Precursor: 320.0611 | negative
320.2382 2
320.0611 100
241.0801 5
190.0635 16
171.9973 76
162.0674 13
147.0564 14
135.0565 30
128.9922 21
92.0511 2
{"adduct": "[M-H]-", "formula": "C15H13ClFN3O2", "fragments": "241.0801 C14H10FN2O-; 190.0635 C9H8N3O2-; 171.9973 C7H4ClFNO-; 162.0674 C8H8N3O-; 147.0564 C8H7N2O-; 135.0565 C7H7N2O-; 128.9922 C6H3ClF-", "rdbe": "10", "smiles": "c1cc(C(=O)NCc2ccc(NC(N)=O)cc2)c(Cl)cc1F", "name": "N-{[4-(carbamoylamino)phenyl]methyl}-2-chloro-4-fluorobenzamide", "instrument": "Bruker timsTOF Pro 2", "collision_energy": "20/40/60 eV combined", "ccs": "192.6"}
